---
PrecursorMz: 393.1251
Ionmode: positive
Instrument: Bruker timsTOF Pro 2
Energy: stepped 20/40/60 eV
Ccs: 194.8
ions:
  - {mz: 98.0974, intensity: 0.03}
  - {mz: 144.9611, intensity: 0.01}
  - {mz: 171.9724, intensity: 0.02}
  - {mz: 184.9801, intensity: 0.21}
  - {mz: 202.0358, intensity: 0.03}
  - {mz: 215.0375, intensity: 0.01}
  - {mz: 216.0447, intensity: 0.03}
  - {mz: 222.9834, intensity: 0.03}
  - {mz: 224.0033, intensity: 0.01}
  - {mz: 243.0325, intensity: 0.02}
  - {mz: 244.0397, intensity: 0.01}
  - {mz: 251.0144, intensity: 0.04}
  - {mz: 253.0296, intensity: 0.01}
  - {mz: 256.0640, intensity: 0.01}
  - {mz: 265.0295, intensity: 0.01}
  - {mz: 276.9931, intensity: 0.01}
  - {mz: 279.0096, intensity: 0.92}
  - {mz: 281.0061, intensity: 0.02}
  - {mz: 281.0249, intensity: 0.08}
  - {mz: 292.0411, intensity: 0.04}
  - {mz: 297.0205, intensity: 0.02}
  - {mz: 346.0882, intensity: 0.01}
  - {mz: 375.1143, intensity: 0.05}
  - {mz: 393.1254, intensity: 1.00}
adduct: [M+H]+
neutral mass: 392.1171
precursor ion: C19H23Cl2N4O+
fragments: 375.1143 C19H21Cl2N4+; 292.0411 C14H12Cl2N3+; 281.0249 C13H11Cl2N2O+; 279.0096 C13H9Cl2N2O+; 251.0144 C12H9Cl2N2+
formula: C19H22Cl2N4O
rdbe: 10
groups: amide; primary amine; benzene ring; pyrrolidine; pyrazole; aryl chloride
smiles: CC1(CN)CCN(C(=O)c2nn(-c3ccc(Cl)cc3Cl)c3c2CCC3)C1
